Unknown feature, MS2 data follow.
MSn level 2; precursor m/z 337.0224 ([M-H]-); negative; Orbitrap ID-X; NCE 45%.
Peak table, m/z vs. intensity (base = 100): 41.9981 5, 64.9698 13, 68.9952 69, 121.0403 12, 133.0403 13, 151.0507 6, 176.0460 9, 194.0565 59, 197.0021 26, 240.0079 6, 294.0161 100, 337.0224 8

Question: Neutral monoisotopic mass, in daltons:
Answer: 338.0297
Question: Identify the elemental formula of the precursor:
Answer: C10H8F3N4O4S-
Question: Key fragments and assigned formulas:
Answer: 240.0079 C8H6N3O4S-; 176.0460 C8H6N3O2-; 68.9952 CF3-; 64.9698 HO2S-; 41.9981 CNO-
Question: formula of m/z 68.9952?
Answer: CF3-
Question: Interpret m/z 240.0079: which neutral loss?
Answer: C2H2F3N
Question: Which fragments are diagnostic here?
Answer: 41.9981 = cyanate
Question: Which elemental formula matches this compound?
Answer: C10H9F3N4O4S
Question: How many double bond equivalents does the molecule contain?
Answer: 7
Question: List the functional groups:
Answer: sulfonamide; pyridine; pyrimidine; trifluoromethyl
Question: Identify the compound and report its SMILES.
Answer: c1(=O)[nH]c(=O)n(C)c2ncc(S(=O)(=O)NCC(F)(F)F)cc12
